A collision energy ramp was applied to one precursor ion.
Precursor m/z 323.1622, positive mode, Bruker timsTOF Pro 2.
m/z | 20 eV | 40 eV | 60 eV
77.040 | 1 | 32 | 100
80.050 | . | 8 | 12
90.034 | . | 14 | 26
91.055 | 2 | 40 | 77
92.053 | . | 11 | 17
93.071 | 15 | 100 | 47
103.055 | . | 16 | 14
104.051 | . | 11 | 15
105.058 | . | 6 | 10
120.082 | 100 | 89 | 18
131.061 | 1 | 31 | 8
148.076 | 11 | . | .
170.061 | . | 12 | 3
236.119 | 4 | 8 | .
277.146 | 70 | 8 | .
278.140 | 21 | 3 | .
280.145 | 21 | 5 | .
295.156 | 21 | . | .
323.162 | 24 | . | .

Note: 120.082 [C8H10N+] is the top peak at low CE, replaced by 77.040 [C6H5+] once the energy is high.
adduct	[M+H]+
fragments	148.076 C9H10NO+, 131.061 C8H7N2+, 120.082 C8H10N+, 104.051 C7H6N+, 103.055 C8H7+, 91.055 C7H7+, 90.034 C6H4N+, 80.050 C5H6N+
formula	C17H18N6O
smiles	Cc1nnnn1-c1cccc(NC(=O)c2cccc(C(C)C)n2)c1
name	N-[3-(5-methyl-1H-1,2,3,4-tetrazol-1-yl)phenyl]-6-(propan-2-yl)pyridine-2-carboxamide
